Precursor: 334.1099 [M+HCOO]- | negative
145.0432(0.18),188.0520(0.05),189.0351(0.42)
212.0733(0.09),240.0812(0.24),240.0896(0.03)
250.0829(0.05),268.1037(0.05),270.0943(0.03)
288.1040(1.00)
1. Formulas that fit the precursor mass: C16H16FNO3 (+1.0 ppm), C9H22ClFN3O2P (-1.8 ppm), C11H19F4NOS (-2.3 ppm), C11H16F5NO2 (+5.5 ppm), C8H21ClFN5OS (-7.7 ppm); 31 CHNOPSFCl formulas within 10 ppm
2. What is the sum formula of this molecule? C16H16FNO3
3. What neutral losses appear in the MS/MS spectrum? CH2O2 (formic acid from the adduct) to 288.1040
4. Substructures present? amide; alcohol; benzene ring; pyrrolidine; aryl fluoride
5. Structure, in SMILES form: O=C(c1ccc(F)c2ccccc12)N1CC(O)CC1CO
6. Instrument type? Bruker timsTOF Pro 2
7. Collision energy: stepped 20/40/60 eV
8. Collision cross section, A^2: 175.8
